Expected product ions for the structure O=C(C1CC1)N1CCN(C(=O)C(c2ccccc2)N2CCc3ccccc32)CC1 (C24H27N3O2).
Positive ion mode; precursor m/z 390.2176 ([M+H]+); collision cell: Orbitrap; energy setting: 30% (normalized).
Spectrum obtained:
# HIGH (over 30%)
155.1180,208.1124
# MID (5 to 30%)
87.0917,243.1494,390.2177
# LOW (up to 5%)
112.0759,119.0731,236.1078,271.1452
